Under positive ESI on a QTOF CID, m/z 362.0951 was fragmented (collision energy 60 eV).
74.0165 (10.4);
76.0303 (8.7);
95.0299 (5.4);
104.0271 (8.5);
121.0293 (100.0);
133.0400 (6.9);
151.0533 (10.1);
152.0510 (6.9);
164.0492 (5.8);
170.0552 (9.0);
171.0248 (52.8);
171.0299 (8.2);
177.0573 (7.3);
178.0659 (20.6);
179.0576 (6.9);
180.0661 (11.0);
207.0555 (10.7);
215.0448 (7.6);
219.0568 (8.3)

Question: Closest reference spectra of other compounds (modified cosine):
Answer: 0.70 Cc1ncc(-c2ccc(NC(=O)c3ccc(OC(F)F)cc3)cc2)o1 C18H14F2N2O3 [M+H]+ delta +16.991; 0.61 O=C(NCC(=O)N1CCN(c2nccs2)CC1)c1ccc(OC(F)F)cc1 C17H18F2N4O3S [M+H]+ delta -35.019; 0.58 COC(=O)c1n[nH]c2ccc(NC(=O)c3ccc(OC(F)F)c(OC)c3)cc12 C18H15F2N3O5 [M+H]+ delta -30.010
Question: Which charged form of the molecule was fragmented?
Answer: [M+H]+
Question: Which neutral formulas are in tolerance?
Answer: C11H21ClFN3O5S (+1.0 ppm), C17H13F2N3O4 (+1.1 ppm), C14H21Cl2N5S (-4.6 ppm), C10H19NO13 (+6.0 ppm), C14H13FN7O2P (+7.2 ppm); 114 CHNOPSFCl formulas within 10 ppm
Question: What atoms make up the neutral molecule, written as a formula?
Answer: C17H13F2N3O4
Question: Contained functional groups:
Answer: ester, amide, methoxy, benzene ring, pyrazole
Question: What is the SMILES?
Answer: COC(=O)c1n[nH]c2ccc(NC(=O)c3ccc(OC(F)F)cc3)cc12
